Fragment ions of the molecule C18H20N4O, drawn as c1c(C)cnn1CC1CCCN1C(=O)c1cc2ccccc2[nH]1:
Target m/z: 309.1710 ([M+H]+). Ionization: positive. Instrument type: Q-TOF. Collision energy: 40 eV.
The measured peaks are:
227.118: 100 = C14H15N2O+
192.114: 2 = C10H14N3O+
166.135: 4 = C9H16N3+
144.045: 91 = C9H6NO+
130.066: 2 = C9H8N+
116.050: 10 = C8H6N+
89.039: 4
84.081: 36 = C5H10N+
CCS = 175.5
